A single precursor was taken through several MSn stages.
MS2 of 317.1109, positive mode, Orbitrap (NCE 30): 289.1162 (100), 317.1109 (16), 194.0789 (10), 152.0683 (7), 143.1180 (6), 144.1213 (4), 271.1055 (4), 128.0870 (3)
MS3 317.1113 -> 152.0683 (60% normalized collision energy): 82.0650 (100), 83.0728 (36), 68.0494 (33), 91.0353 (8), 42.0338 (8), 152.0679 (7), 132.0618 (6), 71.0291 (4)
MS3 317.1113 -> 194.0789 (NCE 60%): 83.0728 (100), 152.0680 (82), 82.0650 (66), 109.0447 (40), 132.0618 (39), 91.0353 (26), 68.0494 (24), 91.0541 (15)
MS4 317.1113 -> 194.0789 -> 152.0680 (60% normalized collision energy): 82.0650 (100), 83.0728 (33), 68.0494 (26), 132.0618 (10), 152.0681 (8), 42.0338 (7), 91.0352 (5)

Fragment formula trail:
C14H16F3N2O3+ -(C8H7NO3)-> C6H9F3N+
C14H16F3N2O3+ -(C6H5NO2)-> C8H11F3NO+ -(C2H2O)-> C6H9F3N+
Precursor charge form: [M+H]+. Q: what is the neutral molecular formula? C14H15F3N2O3. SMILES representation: CC1(C)C(C(F)(F)F)CCN1C(=O)c1ccnc(C(=O)O)c1.
